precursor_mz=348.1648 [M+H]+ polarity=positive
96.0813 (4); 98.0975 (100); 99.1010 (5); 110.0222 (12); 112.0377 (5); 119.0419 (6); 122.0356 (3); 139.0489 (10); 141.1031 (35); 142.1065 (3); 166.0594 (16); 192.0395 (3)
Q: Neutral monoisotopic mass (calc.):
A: 347.1569
Q: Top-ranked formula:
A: C14H20F3N5O2
Q: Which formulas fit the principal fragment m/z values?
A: 166.0594 C5H7F3N3+; 141.1031 C7H13N2O+; 98.0975 C6H12N+; 96.0813 C6H10N+
Q: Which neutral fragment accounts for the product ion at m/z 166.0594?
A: C9H14N2O2
Q: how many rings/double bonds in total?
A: 6
Q: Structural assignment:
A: CC(=O)N1CCC(CNC(=O)Nc2cnn(CC(F)(F)F)c2)CC1
Q: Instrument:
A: Bruker timsTOF Pro 2
Q: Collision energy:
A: 60 eV
Q: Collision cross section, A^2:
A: 177.4
